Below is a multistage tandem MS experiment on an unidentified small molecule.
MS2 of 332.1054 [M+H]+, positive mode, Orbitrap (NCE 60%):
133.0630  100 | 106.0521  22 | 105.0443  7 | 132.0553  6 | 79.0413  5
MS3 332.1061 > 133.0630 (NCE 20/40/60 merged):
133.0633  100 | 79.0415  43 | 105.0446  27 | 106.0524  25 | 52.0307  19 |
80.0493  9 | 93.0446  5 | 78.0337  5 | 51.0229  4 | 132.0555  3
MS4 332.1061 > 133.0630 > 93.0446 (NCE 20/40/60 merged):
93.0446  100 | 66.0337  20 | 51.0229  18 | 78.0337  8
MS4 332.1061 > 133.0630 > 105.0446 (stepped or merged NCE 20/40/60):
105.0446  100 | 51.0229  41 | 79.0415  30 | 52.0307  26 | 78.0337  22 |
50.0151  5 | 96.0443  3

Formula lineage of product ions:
C16H18N3O3S+ -(C9H11O3S)-> C7H7N3+ -(C2H2N)-> C5H5N2+
C16H18N3O3S+ -(C9H11O3S)-> C7H7N3+ -(CH2N)-> C6H5N2+
- Formula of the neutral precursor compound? C16H17N3O3S
- SMILES: CCOc1ccc(S(=O)(=O)Nc2ccn3nccc3c2)cc1C
